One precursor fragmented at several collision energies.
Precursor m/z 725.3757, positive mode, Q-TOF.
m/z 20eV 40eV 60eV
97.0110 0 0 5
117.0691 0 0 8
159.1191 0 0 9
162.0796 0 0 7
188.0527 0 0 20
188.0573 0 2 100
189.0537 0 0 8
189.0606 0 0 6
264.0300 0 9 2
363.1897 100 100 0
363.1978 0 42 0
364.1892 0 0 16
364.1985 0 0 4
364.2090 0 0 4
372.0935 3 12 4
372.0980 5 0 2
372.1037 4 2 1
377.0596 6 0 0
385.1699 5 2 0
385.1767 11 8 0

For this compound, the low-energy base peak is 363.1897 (C20H23N6O+) and the high-energy base peak is 188.0573 (C8H6N5O+).
- What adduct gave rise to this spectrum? [2M+H]+
- MS2 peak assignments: 363.1897 C20H23N6O+, 188.0573 C8H6N5O+
- Predicted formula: C20H22N6O
- Tentative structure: O=C(NCC1CCc2ccccc2CC1)Nc1cnn(-c2ncccn2)c1
